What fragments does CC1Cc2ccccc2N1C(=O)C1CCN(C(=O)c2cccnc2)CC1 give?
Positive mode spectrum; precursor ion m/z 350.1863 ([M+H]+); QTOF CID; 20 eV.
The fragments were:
106.029   7 C6H4NO+,
134.097   13 C9H12N+,
189.103   41 C11H13N2O+,
217.098   54 C12H13N2O2+,
350.187   100 C21H24N3O2+
Ion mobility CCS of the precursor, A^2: 188.5
